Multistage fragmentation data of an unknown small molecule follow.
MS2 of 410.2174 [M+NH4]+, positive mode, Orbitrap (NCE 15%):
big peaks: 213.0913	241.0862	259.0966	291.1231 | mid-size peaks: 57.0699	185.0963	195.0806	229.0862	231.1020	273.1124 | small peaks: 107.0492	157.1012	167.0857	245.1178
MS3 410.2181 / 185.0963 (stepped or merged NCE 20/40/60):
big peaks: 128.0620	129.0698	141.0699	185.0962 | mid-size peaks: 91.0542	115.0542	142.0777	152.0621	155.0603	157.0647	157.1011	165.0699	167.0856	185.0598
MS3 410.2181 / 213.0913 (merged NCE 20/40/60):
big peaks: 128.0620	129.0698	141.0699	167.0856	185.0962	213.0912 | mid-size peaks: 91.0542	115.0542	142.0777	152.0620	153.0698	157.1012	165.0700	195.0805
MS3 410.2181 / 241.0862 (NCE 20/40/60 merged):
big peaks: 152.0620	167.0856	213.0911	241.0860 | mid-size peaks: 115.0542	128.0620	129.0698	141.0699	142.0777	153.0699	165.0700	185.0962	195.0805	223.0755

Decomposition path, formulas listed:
C21H32NO7+, minus C8H19NO6 gives C13H13O+
C21H32NO7+, minus C7H19NO5 gives C14H13O2+
C21H32NO7+, minus C6H19NO4 gives C15H13O3+
Formula	C21H28O7
Np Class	Terpenoids; Sesquiterpenoids
Smiles	C=C1C(=O)OC2C=C(CO)CCC=C(C=O)C(OC)C(OC(=O)C(C)CC)C12
